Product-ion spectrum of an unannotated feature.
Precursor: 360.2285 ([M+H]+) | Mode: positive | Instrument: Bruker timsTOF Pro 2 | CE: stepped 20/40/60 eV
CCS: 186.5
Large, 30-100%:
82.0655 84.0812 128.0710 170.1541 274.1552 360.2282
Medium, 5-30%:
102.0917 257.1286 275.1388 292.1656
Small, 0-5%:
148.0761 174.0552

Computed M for [M+H]+: 360.2285 - 1.0073 = 359.2212
Candidates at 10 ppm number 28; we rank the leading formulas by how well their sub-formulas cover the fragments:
C20H29N3O3 +0.9 ppm, 100%
C14H30N7O2P +3.8 ppm, 99%
C13H26FN9O2 +5.2 ppm, 99%
Coverage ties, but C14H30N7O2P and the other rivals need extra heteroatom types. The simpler C20H29N3O3 is right (+0.9 ppm; RDBE 8).
Proposed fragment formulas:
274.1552 C15H20N3O2+, loss of C5H10O
170.1541 C10H20NO+, loss of C10H10N2O2
128.0710 C6H10NO2+, loss of C14H20N2O
84.0812 C5H10N+, loss of C15H20N2O3; tetrahydropyridinium (piperidine type)
82.0655 C5H8N+, loss of C15H22N2O3
Substructure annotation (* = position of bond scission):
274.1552 *C1CCN(C(=O)NCCc2cccc(C(N)=O)c2)CC1
170.1541 *N1CCC(OC2CCCC2)CC1
128.0710 *OC1CCN(C(*)=O)CC1
84.0812 *C1CCN(*)CC1
Structure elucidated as NC(=O)c1cccc(CCNC(=O)N2CCC(OC3CCCC3)CC2)c1; its formula is C20H29N3O3.
